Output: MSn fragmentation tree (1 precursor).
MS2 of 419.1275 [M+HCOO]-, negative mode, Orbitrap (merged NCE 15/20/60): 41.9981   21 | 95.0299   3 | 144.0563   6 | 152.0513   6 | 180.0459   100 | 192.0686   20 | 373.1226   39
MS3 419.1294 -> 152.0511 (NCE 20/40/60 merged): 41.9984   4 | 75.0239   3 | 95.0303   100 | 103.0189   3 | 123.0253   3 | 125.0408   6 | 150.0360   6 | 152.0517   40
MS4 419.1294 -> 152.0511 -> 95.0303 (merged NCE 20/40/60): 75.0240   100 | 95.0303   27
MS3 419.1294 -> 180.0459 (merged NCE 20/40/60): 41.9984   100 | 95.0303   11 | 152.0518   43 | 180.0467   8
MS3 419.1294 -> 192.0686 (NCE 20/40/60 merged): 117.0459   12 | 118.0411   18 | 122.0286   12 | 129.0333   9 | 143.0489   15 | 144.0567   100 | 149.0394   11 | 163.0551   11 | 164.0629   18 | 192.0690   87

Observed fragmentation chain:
C18H17F2N6O4- -(C10H10FNO4)-> C8H7FN5-
Composition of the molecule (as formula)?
C17H16F2N6O2
Structure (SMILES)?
Fc1ccc(NC(=O)NCC(O)c2ccc(F)cc2)cc1-n1nnnc1C
